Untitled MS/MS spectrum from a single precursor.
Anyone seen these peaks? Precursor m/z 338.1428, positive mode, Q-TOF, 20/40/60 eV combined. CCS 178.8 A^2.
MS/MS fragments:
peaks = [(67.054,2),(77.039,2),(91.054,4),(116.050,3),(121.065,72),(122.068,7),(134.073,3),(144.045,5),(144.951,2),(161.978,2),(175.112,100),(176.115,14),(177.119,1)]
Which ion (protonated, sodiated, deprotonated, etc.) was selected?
[M+H]+
Formula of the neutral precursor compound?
C17H23NO4S
Connectivity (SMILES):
COc1ccc(C2(C(=O)NC3CCS(=O)(=O)C3)CCCC2)cc1
